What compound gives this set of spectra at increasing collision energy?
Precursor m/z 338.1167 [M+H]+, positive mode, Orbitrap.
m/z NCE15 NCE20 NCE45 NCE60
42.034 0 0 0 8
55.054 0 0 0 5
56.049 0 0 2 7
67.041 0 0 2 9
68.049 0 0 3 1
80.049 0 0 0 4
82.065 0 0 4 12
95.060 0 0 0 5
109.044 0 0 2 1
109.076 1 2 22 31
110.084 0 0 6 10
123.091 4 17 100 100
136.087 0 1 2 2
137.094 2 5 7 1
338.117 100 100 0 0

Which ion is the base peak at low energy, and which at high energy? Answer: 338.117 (C15H20N3O4S+) and 123.091 (C7H11N2+), respectively.
Question: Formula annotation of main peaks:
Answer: 123.091 C7H11N2+, 110.084 C6H10N2+, 109.076 C6H9N2+
Question: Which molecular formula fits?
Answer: C15H19N3O4S
Question: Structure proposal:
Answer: COC(=O)c1ccc(S(=O)(=O)NCCc2cc(C)n(C)n2)cc1
